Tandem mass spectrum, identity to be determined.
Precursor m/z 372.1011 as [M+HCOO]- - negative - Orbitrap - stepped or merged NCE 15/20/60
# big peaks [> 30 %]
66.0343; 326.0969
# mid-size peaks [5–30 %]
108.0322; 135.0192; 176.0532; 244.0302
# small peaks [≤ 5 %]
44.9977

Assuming [M+HCOO]-, subtracting the adduct gives 372.1011 - 44.9982 = 327.1029 Da for the neutral.
Within 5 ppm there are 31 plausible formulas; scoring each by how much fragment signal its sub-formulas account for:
C17H17N3O2S -3.8 ppm, 100%
C11H16F3N3O5 -4.0 ppm, 89%
C8H19FN7O2PS -4.2 ppm, 100%
C15H11F2N7 -4.6 ppm, 94%
Rather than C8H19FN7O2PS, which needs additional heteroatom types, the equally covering C17H17N3O2S is selected (-3.8 ppm, RDBE 11).
Diagnostic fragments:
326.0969 C17H16N3O2S-, loss of formic acid from the adduct (CH2O2)
244.0302 C12H8N2O2S-, loss of C6H10NO2
135.0192 C6H3N2O2-, loss of C12H15NO2S
108.0322 C5H4N2O-, loss of C13H14NO3S
66.0343 C4H4N-, loss of C14H14N2O4S
Result: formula C17H17N3O2S, SMILES COc1ccc(NC(=O)CC(c2ccsc2)n2cccc2)cn1
